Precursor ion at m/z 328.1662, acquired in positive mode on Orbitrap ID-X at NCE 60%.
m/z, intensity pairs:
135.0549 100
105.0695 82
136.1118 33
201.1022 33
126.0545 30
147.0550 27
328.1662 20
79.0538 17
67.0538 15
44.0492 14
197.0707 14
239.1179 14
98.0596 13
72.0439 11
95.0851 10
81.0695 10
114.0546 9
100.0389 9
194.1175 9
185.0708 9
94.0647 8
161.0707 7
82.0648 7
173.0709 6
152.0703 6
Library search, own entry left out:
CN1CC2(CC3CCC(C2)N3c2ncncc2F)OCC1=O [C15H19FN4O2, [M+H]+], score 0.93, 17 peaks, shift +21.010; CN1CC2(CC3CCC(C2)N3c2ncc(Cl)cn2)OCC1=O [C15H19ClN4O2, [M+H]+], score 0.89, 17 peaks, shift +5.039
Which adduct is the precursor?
[M+H]+
Formula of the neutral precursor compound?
C18H21N3O3
MS2 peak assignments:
201.1022 C12H13N2O+; 147.0550 C8H7N2O+; 136.1118 C9H14N+; 135.0549 C7H7N2O+; 126.0545 C6H8NO2+; 105.0695 C8H9+; 79.0538 C6H7+; 67.0538 C5H7+
Output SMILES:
CN1CC2(CC3CCC(C2)N3c2nc3ccccc3o2)OCC1=O
